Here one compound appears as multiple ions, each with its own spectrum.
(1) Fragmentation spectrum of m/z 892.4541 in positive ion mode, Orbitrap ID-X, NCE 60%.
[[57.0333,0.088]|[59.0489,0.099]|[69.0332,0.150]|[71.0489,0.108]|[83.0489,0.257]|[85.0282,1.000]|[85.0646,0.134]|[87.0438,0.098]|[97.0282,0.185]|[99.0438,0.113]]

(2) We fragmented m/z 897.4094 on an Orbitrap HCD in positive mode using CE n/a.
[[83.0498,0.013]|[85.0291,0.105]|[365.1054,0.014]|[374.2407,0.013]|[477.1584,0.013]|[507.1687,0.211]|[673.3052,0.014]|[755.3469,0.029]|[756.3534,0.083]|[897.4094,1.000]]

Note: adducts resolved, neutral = 874.4203 from 892.4541 as [M+NH4]+; 874.4202 from 897.4094 as [M+Na]+.
- So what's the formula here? C42H66O19
- Fragment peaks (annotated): from the [M+NH4]+ precursor, 99.0438 C5H7O2+, 97.0282 C5H5O2+, 85.0282 C4H5O2+, 71.0489 C4H7O+, 69.0332 C4H5O+
- Best-matching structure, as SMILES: COC1C(O)C(OC2CCC3(C)C(CCC45CCC6C7(COC(=O)C7)OC4(O)C6(C)CCC35)C2)OC(C)C1OC1OC(CO)C(OC2OC(CO)C(O)C(O)C2O)C(O)C1O
